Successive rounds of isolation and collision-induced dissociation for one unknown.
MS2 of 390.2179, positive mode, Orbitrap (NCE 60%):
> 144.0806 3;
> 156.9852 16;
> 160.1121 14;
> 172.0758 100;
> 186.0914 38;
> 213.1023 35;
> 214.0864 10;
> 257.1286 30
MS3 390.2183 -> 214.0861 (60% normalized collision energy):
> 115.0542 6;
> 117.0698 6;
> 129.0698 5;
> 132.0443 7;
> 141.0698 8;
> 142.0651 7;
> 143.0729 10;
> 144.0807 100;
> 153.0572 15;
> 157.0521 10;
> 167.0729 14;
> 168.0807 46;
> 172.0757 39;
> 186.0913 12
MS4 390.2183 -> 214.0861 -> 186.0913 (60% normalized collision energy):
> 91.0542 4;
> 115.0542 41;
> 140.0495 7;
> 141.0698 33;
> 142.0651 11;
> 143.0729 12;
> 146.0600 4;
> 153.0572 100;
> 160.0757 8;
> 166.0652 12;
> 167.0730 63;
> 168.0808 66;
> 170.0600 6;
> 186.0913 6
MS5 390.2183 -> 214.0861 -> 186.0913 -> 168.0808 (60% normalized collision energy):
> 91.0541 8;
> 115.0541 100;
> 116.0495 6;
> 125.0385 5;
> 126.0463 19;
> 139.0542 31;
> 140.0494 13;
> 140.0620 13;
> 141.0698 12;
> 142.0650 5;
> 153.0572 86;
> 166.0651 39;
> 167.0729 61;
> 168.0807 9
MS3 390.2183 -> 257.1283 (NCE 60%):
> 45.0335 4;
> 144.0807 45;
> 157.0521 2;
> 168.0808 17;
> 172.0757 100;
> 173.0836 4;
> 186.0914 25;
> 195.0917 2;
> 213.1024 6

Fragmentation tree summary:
C24H28N3O2+ -(C11H16N2)-> C13H12NO2+ -(CO)-> C12H12NO+ -(H2O)-> C12H10N+
C24H28N3O2+ -(C9H11N)-> C15H17N2O2+
{"adduct": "[M+H]+", "formula": "C24H27N3O2", "smiles": "Cc1ccc2cc(CCC(=O)NCCN3CCc4ccccc4C3)c(=O)[nH]c2c1", "name": "3-(2-HYDROXY-7-METHYLQUINOLIN-3-YL)-N-[2-(1,2,3,4-TETRAHYDROISOQUINOLIN-2-YL)ETHYL]PROPANAMIDE"}
